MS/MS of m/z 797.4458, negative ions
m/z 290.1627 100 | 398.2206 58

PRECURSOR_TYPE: [2M-H]-
Neutral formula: C21H29N5O3
What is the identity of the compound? benzyl N-({3-[1-(3-methylbutanoyl)piperidin-4-yl]-1H-1,2,4-triazol-5-yl}methyl)carbamate
Elucidated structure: CC(C)CC(=O)N1CCC(c2n[nH]c(CNC(=O)OCc3ccccc3)n2)CC1
Which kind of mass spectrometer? Bruker timsTOF Pro 2
Collision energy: 20 eV
Collision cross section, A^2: 288.3
